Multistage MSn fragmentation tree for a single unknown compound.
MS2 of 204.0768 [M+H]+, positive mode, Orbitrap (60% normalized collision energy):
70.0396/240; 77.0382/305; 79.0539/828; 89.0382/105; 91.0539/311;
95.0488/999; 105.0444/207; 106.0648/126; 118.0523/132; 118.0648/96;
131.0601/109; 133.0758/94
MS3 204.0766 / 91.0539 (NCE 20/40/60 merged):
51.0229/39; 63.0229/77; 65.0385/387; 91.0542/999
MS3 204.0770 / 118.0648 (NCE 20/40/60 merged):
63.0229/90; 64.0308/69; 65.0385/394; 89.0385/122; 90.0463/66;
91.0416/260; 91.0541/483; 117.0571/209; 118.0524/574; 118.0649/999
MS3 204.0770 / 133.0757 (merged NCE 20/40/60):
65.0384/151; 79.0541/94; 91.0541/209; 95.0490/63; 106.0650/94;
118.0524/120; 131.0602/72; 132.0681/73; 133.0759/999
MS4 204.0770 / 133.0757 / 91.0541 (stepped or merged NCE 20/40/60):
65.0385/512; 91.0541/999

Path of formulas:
C10H10N3O2+, minus C3H3N3O2 gives C7H7+
Which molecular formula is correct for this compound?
C10H9N3O2
Annotation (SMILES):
Cc1cc(-n2cncn2)ccc1C(=O)O
